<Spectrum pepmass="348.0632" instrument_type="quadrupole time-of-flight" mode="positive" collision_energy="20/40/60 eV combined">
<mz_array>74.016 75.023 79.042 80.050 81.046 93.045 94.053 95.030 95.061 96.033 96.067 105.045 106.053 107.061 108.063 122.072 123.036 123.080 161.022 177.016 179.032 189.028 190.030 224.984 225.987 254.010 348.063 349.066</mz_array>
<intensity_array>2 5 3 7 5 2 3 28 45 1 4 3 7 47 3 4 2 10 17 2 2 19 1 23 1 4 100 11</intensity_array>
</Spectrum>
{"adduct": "[M+H]+", "neutral_mass": "347.0551", "candidate_formulas": "C13H12F3N3O3S (+2.2 ppm), C7H14F5N3O5S (-4.3 ppm), C9H16F6NO2PS (+4.5 ppm); 111 CHNOPSFCl formulas within 10 ppm", "formula": "C13H12F3N3O3S", "smiles": "O=S(=O)(c1ccc(OC(F)(F)F)cc1)N1CC(c2cc[nH]n2)C1", "name": "3-{1-[4-(trifluoromethoxy)benzenesulfonyl]azetidin-3-yl}-1H-pyrazole"}
